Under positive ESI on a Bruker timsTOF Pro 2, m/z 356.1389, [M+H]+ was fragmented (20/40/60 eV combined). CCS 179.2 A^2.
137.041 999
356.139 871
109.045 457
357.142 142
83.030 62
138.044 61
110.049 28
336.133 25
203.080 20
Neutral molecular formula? C17H17F4N3O
Which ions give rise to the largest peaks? 137.041 C8H6FO+; 109.045 C7H6F+
Translate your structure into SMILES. [nH]1c(C(F)(F)F)cnc1C1CCCN(C(=O)c2ccc(C)c(F)c2)C1
